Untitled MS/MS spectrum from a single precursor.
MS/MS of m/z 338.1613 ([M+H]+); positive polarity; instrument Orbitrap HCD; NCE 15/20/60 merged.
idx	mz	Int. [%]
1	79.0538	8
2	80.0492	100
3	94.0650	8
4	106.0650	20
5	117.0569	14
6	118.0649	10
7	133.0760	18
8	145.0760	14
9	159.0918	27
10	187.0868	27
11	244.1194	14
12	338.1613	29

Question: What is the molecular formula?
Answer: C18H19N5O2
Question: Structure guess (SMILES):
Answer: O=C(Cn1cccc1)N1CC(n2cc(COc3ccccc3)nn2)C1
